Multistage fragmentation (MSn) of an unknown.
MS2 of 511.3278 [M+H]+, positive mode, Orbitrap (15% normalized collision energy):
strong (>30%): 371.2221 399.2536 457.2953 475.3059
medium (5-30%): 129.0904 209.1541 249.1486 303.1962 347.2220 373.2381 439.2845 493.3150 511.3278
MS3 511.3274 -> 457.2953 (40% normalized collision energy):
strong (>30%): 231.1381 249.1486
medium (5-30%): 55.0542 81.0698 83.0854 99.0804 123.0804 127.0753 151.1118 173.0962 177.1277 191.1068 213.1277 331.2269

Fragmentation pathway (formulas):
C28H47O8+ -(H6O3)-> C28H41O5+
1. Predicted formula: C28H46O8
2. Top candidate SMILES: CC(O)(CO)C(C)CC(O)C(C)(O)C1CCC2(O)C3=CC(=O)C4CC(O)C(O)CC4(C)C3CCC12C
